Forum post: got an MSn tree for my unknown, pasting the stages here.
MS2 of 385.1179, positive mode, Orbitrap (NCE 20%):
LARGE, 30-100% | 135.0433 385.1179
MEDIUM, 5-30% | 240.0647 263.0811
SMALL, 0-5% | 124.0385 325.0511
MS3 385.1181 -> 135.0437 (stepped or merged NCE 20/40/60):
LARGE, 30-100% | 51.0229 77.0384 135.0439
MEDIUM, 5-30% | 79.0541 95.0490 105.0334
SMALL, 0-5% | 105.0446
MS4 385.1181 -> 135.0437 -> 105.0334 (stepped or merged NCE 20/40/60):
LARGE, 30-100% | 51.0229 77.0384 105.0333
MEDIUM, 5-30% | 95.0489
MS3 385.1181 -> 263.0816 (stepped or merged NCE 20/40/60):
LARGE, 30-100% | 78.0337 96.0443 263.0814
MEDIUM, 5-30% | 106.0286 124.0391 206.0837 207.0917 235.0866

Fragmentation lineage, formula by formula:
C23H17N2O4+ -(C15H10N2O2)-> C8H7O2+ -(CH2O)-> C7H5O+
C23H17N2O4+ -(C7H6O2)-> C16H11N2O2+
1. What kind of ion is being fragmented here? [M+H-H2O]+
2. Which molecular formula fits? C23H18N2O5
3. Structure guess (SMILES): O=C(CC1(O)C(=O)N(Cc2ccc3c(c2)OCO3)c2ccccc21)c1ccccn1
